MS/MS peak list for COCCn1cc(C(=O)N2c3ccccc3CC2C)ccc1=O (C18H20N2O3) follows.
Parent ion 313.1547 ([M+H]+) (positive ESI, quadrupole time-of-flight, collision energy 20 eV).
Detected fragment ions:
+++ (> 30 %):
281.129 [C17H17N2O2+] / 313.156 [C18H21N2O3+]
++ (5–30 %):
180.066 [C9H10NO3+]
+ (≤ 5 %):
150.055 [C8H8NO2+]
